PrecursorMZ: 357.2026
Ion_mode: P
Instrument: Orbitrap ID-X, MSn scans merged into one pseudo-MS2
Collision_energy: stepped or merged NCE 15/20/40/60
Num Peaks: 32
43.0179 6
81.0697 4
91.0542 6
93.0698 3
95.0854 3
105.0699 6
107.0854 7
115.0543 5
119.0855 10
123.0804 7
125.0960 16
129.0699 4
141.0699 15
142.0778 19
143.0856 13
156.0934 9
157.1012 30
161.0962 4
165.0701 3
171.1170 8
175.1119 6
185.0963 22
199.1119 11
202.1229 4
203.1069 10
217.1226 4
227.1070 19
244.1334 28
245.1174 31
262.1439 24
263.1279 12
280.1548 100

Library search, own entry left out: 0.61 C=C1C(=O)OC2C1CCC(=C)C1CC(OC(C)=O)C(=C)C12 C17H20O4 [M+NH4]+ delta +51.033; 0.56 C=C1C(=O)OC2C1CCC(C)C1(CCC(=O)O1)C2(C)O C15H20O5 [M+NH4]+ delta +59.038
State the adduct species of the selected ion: [M+NH4]+
MONOISOTOPIC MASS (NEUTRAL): 339.1682
Possible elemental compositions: C10H25N7O4S (-0.3 ppm), C14H26FNO7 (-1.6 ppm), C17H25NO6 (+1.7 ppm), C10H23ClFN9O (-3.1 ppm); 18 CHNOPSFCl formulas within 5 ppm
Give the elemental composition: C17H25NO6
Compound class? Organoheterocyclic compounds > Piperidines > Piperidinones
Metabolite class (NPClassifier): Alkaloids / Lysine alkaloids / Piperidine alkaloids
Structure, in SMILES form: CC(=O)OC1(C)CC(C)C(=O)C(C(O)CC2CC(=O)NC(=O)C2)C1
Annotated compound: Acetoxycycloheximide
Which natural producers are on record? Streptomyces pulveraceus
